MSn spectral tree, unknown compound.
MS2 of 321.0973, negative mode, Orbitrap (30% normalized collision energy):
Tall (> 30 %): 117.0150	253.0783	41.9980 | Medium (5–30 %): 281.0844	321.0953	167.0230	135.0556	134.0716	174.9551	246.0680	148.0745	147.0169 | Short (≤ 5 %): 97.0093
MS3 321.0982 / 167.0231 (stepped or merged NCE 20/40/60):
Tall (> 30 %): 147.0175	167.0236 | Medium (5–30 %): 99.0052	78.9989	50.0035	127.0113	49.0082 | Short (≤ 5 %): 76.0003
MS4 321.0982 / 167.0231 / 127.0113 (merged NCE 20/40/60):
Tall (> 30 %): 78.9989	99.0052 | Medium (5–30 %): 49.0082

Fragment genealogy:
C12H13F4N4O2-, minus C7H10N2O2 gives C5H3F4N2-, minus F2H2 gives C5HF2N2-
Q: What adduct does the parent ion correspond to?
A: [M-H]-
Q: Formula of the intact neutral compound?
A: C12H14F4N4O2
Q: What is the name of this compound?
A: 3,5-bis(difluoromethyl)-1-[(3,5-dimethyl-1H-pyrazol-1-yl)acetyl]-4,5-dihydro-1H-pyrazol-5-ol
Q: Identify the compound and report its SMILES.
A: FC(F)C1(O)CC(C(F)F)=NN1C(=O)Cn1nc(C)cc1C
